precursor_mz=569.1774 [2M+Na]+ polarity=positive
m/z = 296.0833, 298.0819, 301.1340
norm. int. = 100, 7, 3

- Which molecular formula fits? C14H15N3OS
- Instrument: Bruker timsTOF Pro 2
- Collision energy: 40 eV
- Collision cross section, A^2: 233.1
